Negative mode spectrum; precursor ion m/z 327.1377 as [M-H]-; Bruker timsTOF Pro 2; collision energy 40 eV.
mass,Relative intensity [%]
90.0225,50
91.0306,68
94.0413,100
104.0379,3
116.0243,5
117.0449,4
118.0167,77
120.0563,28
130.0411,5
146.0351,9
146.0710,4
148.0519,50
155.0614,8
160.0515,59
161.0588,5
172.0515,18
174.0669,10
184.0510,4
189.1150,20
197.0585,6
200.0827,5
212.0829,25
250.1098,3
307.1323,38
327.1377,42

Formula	C16H17FN6O
Fragments	160.0515 C8H6N3O-; 94.0413 C4H4N3-; 91.0306 C5H3N2-
Smiles	CN(CC1CC(F)CN1c1ccncn1)C(=O)c1c[nH]c(C#N)c1
